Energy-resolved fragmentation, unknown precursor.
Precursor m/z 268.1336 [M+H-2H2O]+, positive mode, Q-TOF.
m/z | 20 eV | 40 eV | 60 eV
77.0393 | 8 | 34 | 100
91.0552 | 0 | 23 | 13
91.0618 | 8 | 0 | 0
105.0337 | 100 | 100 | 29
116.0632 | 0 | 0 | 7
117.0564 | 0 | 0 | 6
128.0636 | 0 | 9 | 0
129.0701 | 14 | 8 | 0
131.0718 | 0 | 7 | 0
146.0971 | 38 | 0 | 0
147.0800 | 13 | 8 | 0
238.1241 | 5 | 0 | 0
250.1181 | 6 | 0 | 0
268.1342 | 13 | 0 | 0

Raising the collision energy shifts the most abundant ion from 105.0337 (C7H5O+) to 77.0393 (C6H5+).
Question: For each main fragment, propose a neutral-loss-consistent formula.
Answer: 146.0971 C10H12N+; 105.0337 C7H5O+; 91.0552 C7H7+; 77.0393 C6H5+
Question: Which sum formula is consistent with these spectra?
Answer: C17H21NO4
Question: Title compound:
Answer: 4-{3-ethoxy-8-azabicyclo[3.2.1]octane-8-carbonyl}benzoic acid
Question: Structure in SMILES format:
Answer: CCOC1CC2CCC(C1)N2C(=O)c1ccc(C(=O)O)cc1
